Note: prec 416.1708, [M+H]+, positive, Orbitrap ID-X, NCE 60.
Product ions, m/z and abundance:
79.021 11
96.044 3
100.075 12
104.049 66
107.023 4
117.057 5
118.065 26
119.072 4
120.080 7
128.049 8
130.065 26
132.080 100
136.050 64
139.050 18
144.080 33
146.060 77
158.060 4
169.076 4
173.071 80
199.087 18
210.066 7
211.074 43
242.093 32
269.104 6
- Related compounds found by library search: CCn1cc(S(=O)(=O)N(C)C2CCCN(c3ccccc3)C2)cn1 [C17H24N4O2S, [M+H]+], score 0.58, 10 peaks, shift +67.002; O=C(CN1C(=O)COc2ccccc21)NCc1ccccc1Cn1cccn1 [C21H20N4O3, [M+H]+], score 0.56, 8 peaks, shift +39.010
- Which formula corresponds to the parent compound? C23H21N5O3
- Precursor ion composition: C23H22N5O3+
- Assign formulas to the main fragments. 210.066 C12H8N3O+, 146.060 C9H8NO+, 144.080 C10H10N+, 132.080 C9H10N+, 130.065 C9H8N+, 128.049 C9H6N+, 118.065 C8H8N+, 104.049 C7H6N+
- What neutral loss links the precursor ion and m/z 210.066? C11H14N2O2
- Structure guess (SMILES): COCc1cc2nn(CC(=O)N3CCc4ccccc43)c(=O)n2c(-c2ccccc2)n1
